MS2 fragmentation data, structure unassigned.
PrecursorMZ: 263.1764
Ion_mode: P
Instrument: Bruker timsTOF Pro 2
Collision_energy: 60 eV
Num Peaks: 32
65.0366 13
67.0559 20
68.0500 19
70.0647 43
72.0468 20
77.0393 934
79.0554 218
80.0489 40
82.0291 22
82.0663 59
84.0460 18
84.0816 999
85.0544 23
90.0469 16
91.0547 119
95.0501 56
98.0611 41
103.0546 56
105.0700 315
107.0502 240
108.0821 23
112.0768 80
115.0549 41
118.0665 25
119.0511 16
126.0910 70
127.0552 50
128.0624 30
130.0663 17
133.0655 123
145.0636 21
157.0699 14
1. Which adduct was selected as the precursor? [M+H]+
2. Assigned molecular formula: C15H22N2O2
3. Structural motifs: amide, primary amine, benzene ring, piperidine
4. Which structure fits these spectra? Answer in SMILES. CC(N)CC(=O)N1CCC(Oc2ccccc2)CC1
